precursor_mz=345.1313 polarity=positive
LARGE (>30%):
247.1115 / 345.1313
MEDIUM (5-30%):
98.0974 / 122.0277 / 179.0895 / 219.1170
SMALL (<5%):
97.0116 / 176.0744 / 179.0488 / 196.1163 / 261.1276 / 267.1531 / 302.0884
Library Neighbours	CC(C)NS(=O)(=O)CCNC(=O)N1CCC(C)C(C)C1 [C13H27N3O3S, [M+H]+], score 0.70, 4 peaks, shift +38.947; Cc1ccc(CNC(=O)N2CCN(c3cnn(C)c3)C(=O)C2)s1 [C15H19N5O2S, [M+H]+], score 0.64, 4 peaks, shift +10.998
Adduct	[M+H]+
Formula	C15H24N2O3S2
Fragments	302.0884 C13H20NO3S2+, 247.1115 C10H19N2O3S+, 219.1170 C9H19N2O2S+, 179.0895 C11H15S+, 122.0277 C3H8NO2S+, 98.0974 C6H12N+
Smiles	CN(CC(=O)N1CCCCCC1Cc1cccs1)S(C)(=O)=O
Instrument	Bruker timsTOF Pro 2
Collision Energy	20 eV
Ccs	172.6
